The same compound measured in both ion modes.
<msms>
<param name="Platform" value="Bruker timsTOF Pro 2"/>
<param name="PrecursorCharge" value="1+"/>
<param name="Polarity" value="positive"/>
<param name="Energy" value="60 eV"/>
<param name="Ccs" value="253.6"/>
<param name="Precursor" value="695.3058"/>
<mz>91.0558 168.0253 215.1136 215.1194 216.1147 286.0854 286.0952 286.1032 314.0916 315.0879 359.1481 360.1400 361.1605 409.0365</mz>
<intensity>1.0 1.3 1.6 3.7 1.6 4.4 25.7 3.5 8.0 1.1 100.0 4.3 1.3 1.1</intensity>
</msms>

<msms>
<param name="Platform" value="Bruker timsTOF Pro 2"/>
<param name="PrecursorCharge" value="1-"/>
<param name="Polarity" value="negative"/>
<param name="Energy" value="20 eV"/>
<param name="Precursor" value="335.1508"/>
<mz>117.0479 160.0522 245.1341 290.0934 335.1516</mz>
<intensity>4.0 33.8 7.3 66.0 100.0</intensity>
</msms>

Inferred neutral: 336.1583 from 695.3058 as [2M+Na]+, 336.1581 from 335.1508 as [M-H]-
State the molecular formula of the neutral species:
C19H20N4O2
Major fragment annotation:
from the [2M+Na]+ precursor, 359.1481 C19H20N4NaO2+, 286.0952 C16H13N3NaO+
Elucidated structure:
CN(C)C(=O)C(Cc1ccccc1)NC(=O)c1cccc2cn[nH]c12
